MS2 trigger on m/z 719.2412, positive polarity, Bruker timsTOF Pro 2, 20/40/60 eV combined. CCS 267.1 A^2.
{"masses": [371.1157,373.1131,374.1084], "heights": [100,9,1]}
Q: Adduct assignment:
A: [2M+Na]+
Q: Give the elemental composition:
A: C16H20N4O3S
Q: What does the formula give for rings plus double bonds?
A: 9
